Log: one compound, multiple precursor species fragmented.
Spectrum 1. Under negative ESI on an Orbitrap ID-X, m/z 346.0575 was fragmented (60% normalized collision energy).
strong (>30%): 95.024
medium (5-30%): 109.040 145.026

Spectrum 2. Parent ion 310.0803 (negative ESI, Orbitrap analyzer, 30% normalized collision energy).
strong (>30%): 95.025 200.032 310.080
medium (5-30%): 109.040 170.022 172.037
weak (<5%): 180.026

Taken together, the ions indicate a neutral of 311.0881 from 346.0575 as [M+Cl]-; 311.0876 from 310.0803 as [M-H]-.
Question: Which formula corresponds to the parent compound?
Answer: C14H12F3N3O2
Question: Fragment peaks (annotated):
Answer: from the [M-H]- precursor, 172.037 C8H5F3N-, 109.040 C5H5N2O-, 95.025 C4H3N2O-
Question: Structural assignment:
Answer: COc1ncc(C(=O)NCc2ccc(C(F)(F)F)cc2)cn1
Question: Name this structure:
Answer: 2-METHOXY-N-{[4-(TRIFLUOROMETHYL)PHENYL]METHYL}PYRIMIDINE-5-CARBOXAMIDE
